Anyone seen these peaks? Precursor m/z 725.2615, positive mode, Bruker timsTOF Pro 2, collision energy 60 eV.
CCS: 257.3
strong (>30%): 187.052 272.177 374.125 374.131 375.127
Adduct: [2M+Na]+
Formula: C15H21N5O3S
Smiles: CS(=O)(=O)NC1CCN(C(=O)NCCc2cn3ccccc3n2)C1
